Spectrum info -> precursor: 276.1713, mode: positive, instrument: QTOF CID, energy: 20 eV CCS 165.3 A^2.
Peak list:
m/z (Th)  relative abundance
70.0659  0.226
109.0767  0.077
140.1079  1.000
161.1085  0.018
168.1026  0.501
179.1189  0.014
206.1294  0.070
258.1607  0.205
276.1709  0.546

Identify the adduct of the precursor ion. [M+H]+. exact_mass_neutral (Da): 275.1634. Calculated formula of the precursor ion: C15H22N3O2+. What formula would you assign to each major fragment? 258.1607 C15H20N3O+, 168.1026 C9H14NO2+, 140.1079 C8H14NO+, 109.0767 C6H9N2+, 70.0659 C4H8N+. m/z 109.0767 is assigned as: C6H9N2+. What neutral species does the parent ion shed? H2O (water) to 258.1607. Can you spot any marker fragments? 70.0659 = pyrrolinium (proline/pyrrolidine immonium). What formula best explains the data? C15H21N3O2. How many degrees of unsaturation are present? 7. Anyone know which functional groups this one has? amide; pyridine; pyrrolidine. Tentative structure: CCCC(=O)N1CCCC1C(=O)Nc1cccc(C)n1.
